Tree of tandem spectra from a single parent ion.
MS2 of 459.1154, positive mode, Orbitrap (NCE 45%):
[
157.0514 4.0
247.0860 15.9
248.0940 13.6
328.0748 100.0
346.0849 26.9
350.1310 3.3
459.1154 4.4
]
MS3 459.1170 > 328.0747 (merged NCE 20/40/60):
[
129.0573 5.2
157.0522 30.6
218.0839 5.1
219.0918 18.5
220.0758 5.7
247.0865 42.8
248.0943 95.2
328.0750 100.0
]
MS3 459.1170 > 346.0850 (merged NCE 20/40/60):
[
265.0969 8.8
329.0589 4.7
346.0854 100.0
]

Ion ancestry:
C21H23N4O4S2+ -(C5H9NOS)-> C16H14N3O3S+
ADDUCT	[M+H]+
FORMULA	C21H22N4O4S2
NAME	4-{[8-METHOXY-2-(THIOMORPHOLINE-4-CARBONYL)QUINOLIN-4-YL]AMINO}BENZENE-1-SULFONAMIDE
SMILES	COc1cccc2c(Nc3ccc(S(N)(=O)=O)cc3)cc(C(=O)N3CCSCC3)nc12
